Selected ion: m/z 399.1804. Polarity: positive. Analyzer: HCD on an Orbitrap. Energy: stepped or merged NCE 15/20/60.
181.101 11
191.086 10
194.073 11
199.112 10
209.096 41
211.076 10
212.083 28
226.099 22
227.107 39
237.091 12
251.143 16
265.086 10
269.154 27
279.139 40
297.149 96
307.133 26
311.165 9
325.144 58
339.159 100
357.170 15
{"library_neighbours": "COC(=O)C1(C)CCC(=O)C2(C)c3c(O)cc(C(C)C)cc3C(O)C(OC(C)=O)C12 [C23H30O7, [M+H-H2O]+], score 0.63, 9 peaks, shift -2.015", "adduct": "[M+H-H2O]+", "neutral_mass": "416.1835", "candidate_formulas": "C23H28O7 (+0.4 ppm), C16H28N6O5S (-1.2 ppm), C23H32Cl2F2 (-2.9 ppm), C13H29FN6O6S (-3.9 ppm); 68 CHNOPSFCl formulas within 5 ppm", "formula": "C23H28O7", "neutral_losses": "C2H4O2 (acetic acid) to 339.159", "class": "Lipids and lipid-like molecules > Steroids and steroid derivatives", "np_class": "Terpenoids / Diterpenoids / Abeoabietane diterpenoids", "smiles": "OC1c2cc(C(C)C)cc(O)c2C2(C)C=CC(=O)C(C)(C(=O)OC)C2C1OC(C)=O"}
